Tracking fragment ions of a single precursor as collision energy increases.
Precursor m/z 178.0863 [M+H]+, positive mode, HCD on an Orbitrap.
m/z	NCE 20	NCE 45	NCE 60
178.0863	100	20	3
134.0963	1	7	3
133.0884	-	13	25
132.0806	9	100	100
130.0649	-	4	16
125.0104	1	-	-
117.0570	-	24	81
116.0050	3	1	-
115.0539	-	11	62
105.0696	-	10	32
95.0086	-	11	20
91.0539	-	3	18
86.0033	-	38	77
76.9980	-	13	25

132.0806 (C9H10N+) becomes the base peak at high energy, while 178.0863 (C10H12NO2+) holds that role at low energy.
Fragments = 133.0884 C9H11N+, 132.0806 C9H10N+, 130.0649 C9H8N+, 117.0570 C8H7N+, 115.0539 C9H7+, 105.0696 C8H9+, 91.0539 C7H7+
Formula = C10H11NO2
Smiles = O=C(O)Cc1ccc2c(c1)NCC2
